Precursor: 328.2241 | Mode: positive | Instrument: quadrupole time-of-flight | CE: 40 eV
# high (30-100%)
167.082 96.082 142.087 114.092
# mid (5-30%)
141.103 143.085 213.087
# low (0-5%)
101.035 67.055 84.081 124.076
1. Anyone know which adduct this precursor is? [M+H]+
2. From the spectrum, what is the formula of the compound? C16H29N3O4
3. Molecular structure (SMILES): CCCNC(=O)NC(=O)CNC1(C(=O)OC(C)(C)C)CCCC1
